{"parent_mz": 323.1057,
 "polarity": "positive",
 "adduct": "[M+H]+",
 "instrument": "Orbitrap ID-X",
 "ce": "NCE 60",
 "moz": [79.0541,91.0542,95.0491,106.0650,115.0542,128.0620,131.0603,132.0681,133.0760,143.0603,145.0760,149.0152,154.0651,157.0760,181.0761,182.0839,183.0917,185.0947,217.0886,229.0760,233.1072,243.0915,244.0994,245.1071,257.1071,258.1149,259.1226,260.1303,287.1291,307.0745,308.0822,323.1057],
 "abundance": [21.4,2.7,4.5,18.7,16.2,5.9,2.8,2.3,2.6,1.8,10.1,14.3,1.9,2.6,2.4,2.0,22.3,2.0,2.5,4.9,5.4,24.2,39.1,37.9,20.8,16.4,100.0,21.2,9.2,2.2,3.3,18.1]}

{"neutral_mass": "322.0985", "precursor_ion": "C18H16ClN4+", "fragments": "244.0994 C17H12N2+, 243.0915 C17H11N2+, 79.0541 C6H7+", "formula": "C18H15ClN4", "rdbe": "13", "groups": "aniline nitrogen, benzene ring, aryl chloride", "smiles": "Cc1cc2c(cc1Cl)Nc1cc(-c3ccccc3)nnc1N2C"}
